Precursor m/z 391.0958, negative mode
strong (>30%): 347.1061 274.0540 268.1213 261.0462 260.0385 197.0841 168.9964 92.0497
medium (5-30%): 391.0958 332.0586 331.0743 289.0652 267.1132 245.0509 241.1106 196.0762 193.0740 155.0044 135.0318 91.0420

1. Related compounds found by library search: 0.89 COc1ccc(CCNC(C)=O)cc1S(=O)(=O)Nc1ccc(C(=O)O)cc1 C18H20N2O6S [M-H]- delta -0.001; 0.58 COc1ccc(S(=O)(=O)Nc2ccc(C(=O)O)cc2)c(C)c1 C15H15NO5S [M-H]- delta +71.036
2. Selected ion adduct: [M-H]-
3. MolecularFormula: C18H20N2O6S
4. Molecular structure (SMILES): COc1ccc(CCNC(C)=O)cc1S(=O)(=O)Nc1cccc(C(=O)O)c1
5. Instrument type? Bruker timsTOF Pro 2
6. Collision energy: 40 eV
7. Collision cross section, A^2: 181.6
